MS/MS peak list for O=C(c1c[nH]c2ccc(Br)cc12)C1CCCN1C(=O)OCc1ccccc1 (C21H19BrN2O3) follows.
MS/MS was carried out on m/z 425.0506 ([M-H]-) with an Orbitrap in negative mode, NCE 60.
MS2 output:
[(78.9183, 1.00) = Br-,(193.9606, 0.02) = C8H5BrN-,(217.9607, 0.07) = C10H5BrN-,(220.9479, 0.06) = C9H4BrNO-,(221.9558, 0.02) = C9H5BrNO-,(244.9717, 0.17) = C11H6BrN2-,(288.9986, 0.02) = C13H10BrN2O-]
